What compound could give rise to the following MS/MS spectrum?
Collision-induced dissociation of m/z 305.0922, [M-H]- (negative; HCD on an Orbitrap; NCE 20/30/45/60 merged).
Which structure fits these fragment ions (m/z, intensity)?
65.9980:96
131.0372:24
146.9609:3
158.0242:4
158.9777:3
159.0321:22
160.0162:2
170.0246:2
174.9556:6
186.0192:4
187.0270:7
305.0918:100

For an [M-H]- ion, the uncharged species has mass 305.0922 + 1.0073 = 306.0995 Da.
27 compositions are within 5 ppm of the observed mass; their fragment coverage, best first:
C8H12F2N8O3 -1.8 ppm, 93%
C18H14N2O3 -3.2 ppm, 93%
C9H16FN6O3P -3.5 ppm, 90%
Rather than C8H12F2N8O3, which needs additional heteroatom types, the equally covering C18H14N2O3 is selected (-3.2 ppm, RDBE 13).
Formulas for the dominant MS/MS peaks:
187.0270 C10H5NO3-, loss of C8H8N
186.0192 C10H4NO3-, loss of C8H9N
159.0321 C9H5NO2-, loss of C9H8NO
158.0242 C9H4NO2-, loss of C9H9NO
131.0372 C8H5NO-, loss of C10H8NO2
These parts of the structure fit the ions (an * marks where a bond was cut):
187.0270 *C(=O)C(C#N)=Cc1ccc(O)c(O)c1
186.0192 *C(=O)C(C#N)=Cc1ccc(O)c(O)c1
159.0321 *C(C#N)=Cc1ccc(O)c(O)c1
158.0242 *C(C#N)=Cc1ccc(O)c(O)c1
Chemical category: Phenylpropanoids and polyketides > Cinnamic acids and derivatives > Hydroxycinnamic acids and derivatives
Final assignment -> Tyrphostin AG 528, C18H14N2O3, N#CC(=Cc1ccc(O)c(O)c1)C(=O)N1CCc2ccccc21
